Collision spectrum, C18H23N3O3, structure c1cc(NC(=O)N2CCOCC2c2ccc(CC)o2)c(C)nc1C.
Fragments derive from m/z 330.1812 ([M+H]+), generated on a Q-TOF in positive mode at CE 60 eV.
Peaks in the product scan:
>30%:
121.077 [C7H9N2+], 149.071 [C8H9N2O+]
5-30%:
80.050 [C5H6N+]
<5%:
94.066 [C6H8N+], 105.046 [C6H5N2+], 106.066 [C7H8N+], 148.064 [C8H8N2O+]
CCS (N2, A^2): 182.2
